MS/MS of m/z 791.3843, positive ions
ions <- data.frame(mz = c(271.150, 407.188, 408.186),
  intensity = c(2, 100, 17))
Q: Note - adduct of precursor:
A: [2M+Na]+
Q: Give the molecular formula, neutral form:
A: C18H26F2N4O3
Q: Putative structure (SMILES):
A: O=C(CCOCC(F)F)N1CCC(c2nccc(N3CCOCC3)n2)CC1
Q: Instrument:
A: Bruker timsTOF Pro 2
Q: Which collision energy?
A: 60 eV
Q: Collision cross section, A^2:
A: 279.5
